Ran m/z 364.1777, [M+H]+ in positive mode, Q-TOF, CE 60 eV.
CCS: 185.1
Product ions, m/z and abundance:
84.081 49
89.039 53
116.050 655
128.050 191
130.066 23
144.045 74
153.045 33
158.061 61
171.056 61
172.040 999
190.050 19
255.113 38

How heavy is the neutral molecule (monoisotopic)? 363.1695. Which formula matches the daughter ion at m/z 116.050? C8H6N+. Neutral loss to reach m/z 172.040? C10H16N4. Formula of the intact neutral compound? C20H21N5O2. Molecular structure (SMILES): O=C(c1cc2ccccc2[nH]c1=O)N1CCCC1Cn1cc(C2CC2)nn1. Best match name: 3-[(2S)-2-[(4-cyclopropyl-1H-1,2,3-triazol-1-yl)methyl]pyrrolidine-1-carbonyl]-1,2-dihydroquinolin-2-one.
